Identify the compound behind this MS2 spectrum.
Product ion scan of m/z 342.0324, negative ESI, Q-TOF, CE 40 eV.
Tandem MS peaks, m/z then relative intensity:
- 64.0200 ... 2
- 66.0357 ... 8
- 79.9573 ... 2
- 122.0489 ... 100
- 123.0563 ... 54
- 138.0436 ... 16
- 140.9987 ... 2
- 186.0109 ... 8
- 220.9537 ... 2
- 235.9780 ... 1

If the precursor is [M-H]-, then M = 342.0324 + 1.0073 = 343.0397 Da.
Candidates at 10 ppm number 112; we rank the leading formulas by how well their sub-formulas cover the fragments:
C13H14ClN3O4S +0.9 ppm, 100%
C12H12ClFN5O2P -1.3 ppm, 100%
C12H14N3O5PS +1.5 ppm, 100%
C11H10FN5O5S +2.9 ppm, 100%
C13H12Cl2FN5O -1.8 ppm, 99%
Fragment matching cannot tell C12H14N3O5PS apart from C13H14ClN3O4S; the correct formula is C13H14ClN3O4S (+0.9 ppm, RDBE 8).
Proposed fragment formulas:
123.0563 C6H7N2O-, loss of C7H6ClNO3S
66.0357 C4H4N-, loss of C9H9ClN2O4S
Proposed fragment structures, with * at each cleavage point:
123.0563 *c1c[nH]c(C(=O)NC)c1
66.0357 *c1c[nH]c(*)c1
The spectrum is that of 4-[(3-chloro-4-methoxyphenyl)sulfamoyl]-N-methyl-1H-pyrrole-2-carboxamide, C13H14ClN3O4S, SMILES CNC(=O)c1cc(S(=O)(=O)Nc2ccc(OC)c(Cl)c2)c[nH]1.
